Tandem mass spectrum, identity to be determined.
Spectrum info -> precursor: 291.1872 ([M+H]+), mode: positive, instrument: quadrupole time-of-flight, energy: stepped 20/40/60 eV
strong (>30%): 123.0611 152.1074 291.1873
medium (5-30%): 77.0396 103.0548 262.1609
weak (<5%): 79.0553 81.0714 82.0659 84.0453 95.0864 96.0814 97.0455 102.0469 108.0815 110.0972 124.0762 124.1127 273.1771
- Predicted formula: C17H23FN2O
- SMILES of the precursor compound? Cc1cc(CNC(=O)C2CC2C2CCNCC2)ccc1F
